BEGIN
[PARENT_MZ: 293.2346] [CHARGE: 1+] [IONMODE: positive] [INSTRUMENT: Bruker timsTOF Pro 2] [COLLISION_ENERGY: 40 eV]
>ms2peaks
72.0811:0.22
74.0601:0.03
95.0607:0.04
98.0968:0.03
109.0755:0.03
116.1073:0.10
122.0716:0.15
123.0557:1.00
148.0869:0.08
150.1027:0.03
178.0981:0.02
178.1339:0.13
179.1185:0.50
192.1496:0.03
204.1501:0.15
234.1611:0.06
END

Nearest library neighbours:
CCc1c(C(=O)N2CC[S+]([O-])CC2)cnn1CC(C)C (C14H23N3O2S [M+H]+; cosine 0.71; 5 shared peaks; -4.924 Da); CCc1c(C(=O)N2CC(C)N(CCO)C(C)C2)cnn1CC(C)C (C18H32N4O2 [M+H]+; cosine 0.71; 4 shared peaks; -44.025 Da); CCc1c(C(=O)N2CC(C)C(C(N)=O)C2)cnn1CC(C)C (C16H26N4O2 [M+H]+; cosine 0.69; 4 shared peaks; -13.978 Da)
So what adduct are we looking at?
[M+H]+
Empirical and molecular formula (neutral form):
C16H28N4O
Which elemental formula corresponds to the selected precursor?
C16H29N4O+
Key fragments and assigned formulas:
234.1611 C13H20N3O+; 204.1501 C12H18N3+; 179.1185 C10H15N2O+; 178.1339 C10H16N3+; 148.0869 C8H10N3+; 123.0557 C6H7N2O+; 122.0716 C6H8N3+; 72.0811 C4H10N+
Assigned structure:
CCc1c(C(=O)NC2CN(C(C)C)C2)cnn1CC(C)C
